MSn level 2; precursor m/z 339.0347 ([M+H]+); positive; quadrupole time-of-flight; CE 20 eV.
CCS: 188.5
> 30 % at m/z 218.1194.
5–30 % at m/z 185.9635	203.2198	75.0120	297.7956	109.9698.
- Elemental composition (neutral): C14H15BrN2O3
- Structural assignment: C1COc2cc(C(=O)N(C)C(C)CC#N)cc(Br)c2O1
- What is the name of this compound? 8-bromo-N-(1-cyanopropan-2-yl)-N-methyl-2,3-dihydro-1,4-benzodioxine-6-carboxamide
